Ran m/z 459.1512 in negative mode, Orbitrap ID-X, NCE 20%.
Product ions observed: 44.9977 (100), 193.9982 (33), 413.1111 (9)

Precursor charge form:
[M+HCOO]-
Q: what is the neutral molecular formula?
C19H17F3N8
Rings/DBs:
14
Elucidated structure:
FC(F)(F)c1nnc2ccc(N3CCCN(c4cnc5ccccc5n4)CC3)nn12
